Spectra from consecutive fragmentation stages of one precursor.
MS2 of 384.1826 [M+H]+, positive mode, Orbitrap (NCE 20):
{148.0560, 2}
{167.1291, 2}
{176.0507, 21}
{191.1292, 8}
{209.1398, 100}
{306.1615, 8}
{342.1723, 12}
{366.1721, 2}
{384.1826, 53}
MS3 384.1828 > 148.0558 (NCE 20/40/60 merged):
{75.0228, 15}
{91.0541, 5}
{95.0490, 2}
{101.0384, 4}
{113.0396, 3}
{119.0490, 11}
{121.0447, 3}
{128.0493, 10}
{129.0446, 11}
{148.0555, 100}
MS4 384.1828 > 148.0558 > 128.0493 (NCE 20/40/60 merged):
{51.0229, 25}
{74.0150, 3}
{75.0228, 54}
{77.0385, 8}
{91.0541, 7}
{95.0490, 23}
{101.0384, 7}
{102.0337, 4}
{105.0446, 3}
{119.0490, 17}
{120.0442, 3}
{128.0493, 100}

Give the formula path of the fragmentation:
C20H23FN5O2+ -(C11H16N4O2)-> C9H7FN+ -(FH)-> C9H6N+
FORMULA	C20H22FN5O2
SMILES	CC(=O)Nc1cn[nH]c1C1CCCN(C(=O)Cc2c[nH]c3cc(F)ccc23)C1
